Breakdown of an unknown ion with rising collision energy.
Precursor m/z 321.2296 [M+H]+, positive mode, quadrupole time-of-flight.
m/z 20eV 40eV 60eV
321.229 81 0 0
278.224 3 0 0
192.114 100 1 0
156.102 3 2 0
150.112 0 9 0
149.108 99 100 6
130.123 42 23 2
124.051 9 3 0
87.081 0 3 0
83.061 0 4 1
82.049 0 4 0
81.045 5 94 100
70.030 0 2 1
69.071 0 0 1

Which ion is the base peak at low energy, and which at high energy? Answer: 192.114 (C10H14N3O+) and 81.045 (C4H5N2+), respectively.
{"fragments": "192.114 C10H14N3O+; 149.108 C9H13N2+; 130.123 C7H16NO+; 81.045 C4H5N2+", "formula": "C17H28N4O2", "smiles": "C1CCC(n2ccc(CNC(=O)N3CCOC(C)(CC)C3)n2)C1"}
